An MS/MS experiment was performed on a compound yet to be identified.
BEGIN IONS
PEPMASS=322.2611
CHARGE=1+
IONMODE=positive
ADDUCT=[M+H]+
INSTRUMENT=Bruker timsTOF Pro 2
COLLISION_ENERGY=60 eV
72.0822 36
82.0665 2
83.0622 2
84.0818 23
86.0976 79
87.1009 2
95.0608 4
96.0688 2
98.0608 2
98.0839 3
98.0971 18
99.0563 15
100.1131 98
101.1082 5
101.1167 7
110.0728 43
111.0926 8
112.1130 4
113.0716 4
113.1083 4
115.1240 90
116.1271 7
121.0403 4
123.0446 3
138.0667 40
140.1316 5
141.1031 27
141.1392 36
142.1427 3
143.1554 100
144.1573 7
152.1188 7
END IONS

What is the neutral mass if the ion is [M+H]+? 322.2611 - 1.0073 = 321.2538 Da.
Q: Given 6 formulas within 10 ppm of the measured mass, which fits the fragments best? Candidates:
C14H32FN5O2 -0.6 ppm, 51%
C15H36N3O2P -2.1 ppm, 50%
C17H31N5O +3.0 ppm, 59%
C14H35N5OS -7.5 ppm, 50%
Scoring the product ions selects C17H31N5O (mass error +3.0 ppm, RDBE 5).
What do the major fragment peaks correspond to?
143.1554 C8H19N2+, loss of C9H13N3O
141.1392 C8H17N2+, loss of C9H15N3O
141.1031 C7H13N2O+, loss of C10H19N3
138.0667 C6H8N3O+, loss of C11H24N2
115.1240 C6H15N2+, loss of C11H17N3O
110.0728 C5H8N3+, loss of C12H24N2O
100.1131 C6H14N+, loss of C11H18N4O
86.0976 C5H12N+, loss of C12H20N4O
72.0822 C4H10N+, loss of C13H22N4O
Conclusion: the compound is CCCN1CCCN(C(=O)Nc2c(C)nn(C(C)C)c2C)CC1, formula C17H31N5O.
